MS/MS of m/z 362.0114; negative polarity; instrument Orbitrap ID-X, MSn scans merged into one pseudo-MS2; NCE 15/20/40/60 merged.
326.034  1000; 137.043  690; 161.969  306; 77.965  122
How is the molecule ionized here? [M+Cl]-. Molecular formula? C14H17NO2S3. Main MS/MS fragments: 326.034 C14H16NO2S3-, 161.969 C4H4NO2S2-, 137.043 C8H9S-, 77.965 NO2S-. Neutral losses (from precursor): ClH (hydrogen chloride) to 326.034. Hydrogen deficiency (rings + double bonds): 7. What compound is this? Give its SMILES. Cc1ccccc1CSCCNS(=O)(=O)c1cccs1.
